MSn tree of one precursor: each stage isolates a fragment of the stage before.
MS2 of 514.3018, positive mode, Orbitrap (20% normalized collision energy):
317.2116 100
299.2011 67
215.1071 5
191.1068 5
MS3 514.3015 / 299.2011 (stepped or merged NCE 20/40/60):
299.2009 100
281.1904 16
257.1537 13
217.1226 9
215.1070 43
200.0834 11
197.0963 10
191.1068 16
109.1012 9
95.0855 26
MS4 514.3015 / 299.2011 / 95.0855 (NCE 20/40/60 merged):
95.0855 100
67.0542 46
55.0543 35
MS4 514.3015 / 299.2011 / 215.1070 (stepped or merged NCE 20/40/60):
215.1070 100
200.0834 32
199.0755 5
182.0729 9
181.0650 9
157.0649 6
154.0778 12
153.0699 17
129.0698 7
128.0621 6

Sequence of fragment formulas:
C26H44NO9+, minus C6H17NO7 gives C20H27O2+, minus C13H16O2 gives C7H11+
C26H44NO9+, minus C6H17NO7 gives C20H27O2+, minus C6H12 gives C14H15O2+
ADDUCT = [M+NH4]+
FORMULA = C26H40O9
CLASS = Lipids and lipid-like molecules > Prenol lipids > Terpene glycosides
SMILES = CC(C)c1cc2c(c(O)c1OC1OC(CO)C(O)C(O)C1O)CC1(O)CCC(O)C(C)(C)C1CC2
